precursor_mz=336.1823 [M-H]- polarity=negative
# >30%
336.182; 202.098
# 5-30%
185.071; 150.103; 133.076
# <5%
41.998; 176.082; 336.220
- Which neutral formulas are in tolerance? C19H31NS2 (-0.6 ppm), C15H28FNO6 (-1.5 ppm), C11H24F5N5O (-1.6 ppm), C19H23N5O (-2.0 ppm), C12H28N5O4P (+5.0 ppm); 12 CHNOPSFCl formulas within 5 ppm
- What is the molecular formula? C19H23N5O
- Peak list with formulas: 202.098 C11H12N3O-; 185.071 C11H9N2O-; 150.103 C8H12N3-
- Compound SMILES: CCc1nc2ccccc2n1CC(=O)N1CCCCC1c1ncc[nH]1
- MS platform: Orbitrap ID-X
- Which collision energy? 20% (normalized)
